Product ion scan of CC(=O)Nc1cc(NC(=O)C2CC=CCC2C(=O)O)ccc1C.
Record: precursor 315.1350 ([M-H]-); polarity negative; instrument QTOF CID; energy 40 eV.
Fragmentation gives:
strong (>30%): 121.0776 [C7H9N2-] 163.0877 [C9H11N2O-]
medium (5-30%): 107.0504 [C7H7O-] 189.0667 [C10H9N2O2-] 147.0564 [C8H7N2O-] 151.0398 [C8H7O3-] 271.1459 [C16H19N2O2-] 148.0647 [C8H8N2O-]
weak (<5%): 255.1137 [C15H15N2O2-] 133.0293 [C8H5O2-] 79.0555 [C6H7-] 229.1356 [C14H17N2O-]
Collision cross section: 180.9
